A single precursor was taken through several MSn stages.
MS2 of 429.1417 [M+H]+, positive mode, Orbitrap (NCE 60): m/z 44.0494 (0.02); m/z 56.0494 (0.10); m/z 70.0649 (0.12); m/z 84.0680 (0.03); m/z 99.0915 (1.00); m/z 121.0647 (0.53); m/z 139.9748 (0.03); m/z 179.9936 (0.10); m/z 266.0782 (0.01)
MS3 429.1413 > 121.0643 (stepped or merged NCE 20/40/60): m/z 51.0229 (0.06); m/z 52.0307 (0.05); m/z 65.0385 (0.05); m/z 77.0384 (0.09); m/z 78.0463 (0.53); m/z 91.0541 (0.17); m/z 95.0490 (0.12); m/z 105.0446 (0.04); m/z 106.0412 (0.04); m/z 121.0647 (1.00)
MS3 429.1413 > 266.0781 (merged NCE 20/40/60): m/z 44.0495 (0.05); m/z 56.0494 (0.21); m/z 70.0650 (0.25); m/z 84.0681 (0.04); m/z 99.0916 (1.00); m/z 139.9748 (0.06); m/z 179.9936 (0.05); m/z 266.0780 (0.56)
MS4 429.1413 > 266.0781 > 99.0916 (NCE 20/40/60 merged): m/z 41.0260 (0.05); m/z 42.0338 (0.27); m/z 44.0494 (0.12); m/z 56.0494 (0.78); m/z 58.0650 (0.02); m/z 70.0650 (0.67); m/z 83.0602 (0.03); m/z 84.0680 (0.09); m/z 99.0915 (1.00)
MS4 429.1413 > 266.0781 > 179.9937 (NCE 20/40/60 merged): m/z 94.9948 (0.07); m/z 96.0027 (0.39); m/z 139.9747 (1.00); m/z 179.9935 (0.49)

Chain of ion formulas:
C21H25N4O2S2+ -(C13H16N4OS2)-> C8H9O+
C21H25N4O2S2+ -(C9H9NO2)-> C12H16N3S2+ -(C7H5NS2)-> C5H11N2+
C21H25N4O2S2+ -(C9H9NO2)-> C12H16N3S2+ -(C4H10N2)-> C8H6NS2+
Formula	C21H24N4O2S2
Smiles	COc1ccc(CNC(=O)N2CCN(Cc3nc(-c4cccs4)cs3)CC2)cc1
